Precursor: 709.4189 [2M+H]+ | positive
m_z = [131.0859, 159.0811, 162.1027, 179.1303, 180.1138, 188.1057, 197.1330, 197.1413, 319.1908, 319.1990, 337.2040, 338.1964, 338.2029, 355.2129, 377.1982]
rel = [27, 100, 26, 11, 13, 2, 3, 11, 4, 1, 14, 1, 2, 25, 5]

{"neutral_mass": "354.2056", "formula": "C20H26N4O2", "smiles": "Cc1ccc(C2CC2)c(C(=O)NCC2CC(c3nncn3C)CC2O)c1", "instrument": "Bruker timsTOF Pro 2", "collision_energy": "60 eV", "ccs": "260.6"}
